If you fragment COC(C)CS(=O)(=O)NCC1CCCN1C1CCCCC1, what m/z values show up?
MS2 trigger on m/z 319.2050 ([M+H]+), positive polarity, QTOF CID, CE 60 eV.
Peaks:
strong (>30%): 70.066 [C4H8N+] 84.082 [C5H10N+]
medium (5-30%): 82.066 [C5H8N+] 83.087 [C6H11+]
weak (<5%): 78.986 [CH3O2S+] 152.143 [C10H18N+] 163.054
